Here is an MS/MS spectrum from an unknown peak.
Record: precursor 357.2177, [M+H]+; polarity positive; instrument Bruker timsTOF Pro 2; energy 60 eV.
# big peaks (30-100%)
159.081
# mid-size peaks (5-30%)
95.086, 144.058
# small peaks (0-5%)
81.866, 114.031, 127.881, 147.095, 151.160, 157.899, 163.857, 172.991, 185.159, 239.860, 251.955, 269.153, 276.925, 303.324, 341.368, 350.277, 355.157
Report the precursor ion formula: C21H29N2O3+. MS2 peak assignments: 159.081 C11H11O+; 144.058 C10H8O+; 95.086 C7H11+. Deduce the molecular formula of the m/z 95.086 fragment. C7H11+. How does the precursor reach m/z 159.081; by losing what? C10H18N2O2. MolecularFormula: C21H28N2O3. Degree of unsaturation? 9. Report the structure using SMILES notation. Cc1c(C(C)NC(=O)N2CCOCC(C3CCC3)C2)oc2ccccc12.
